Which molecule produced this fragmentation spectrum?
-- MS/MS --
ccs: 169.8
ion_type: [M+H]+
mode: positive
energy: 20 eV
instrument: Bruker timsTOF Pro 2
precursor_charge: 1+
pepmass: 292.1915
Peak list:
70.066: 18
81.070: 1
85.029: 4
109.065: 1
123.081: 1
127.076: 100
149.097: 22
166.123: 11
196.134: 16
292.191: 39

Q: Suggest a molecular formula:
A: C17H25NO3
Q: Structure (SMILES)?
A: c1(CC)ccc(C2CCCN2C(=O)CCC2CCCO2)o1
